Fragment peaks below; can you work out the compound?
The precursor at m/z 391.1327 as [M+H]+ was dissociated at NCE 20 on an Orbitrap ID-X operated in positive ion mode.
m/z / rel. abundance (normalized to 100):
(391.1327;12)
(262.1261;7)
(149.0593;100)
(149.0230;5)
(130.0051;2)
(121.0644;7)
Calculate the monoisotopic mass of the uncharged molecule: 390.1249. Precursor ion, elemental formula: C19H23N2O5S+. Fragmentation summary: 149.0593 C9H9O2+, 121.0644 C8H9O+. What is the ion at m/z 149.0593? C9H9O2+. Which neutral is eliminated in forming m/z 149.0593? C10H14N2O3S. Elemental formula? C19H22N2O5S. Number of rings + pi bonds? 10. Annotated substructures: amide, methoxy, aniline nitrogen, sulfonamide, benzene ring. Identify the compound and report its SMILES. CCOc1ccccc1C(=O)Nc1cc(N2CCCS2(=O)=O)ccc1OC.
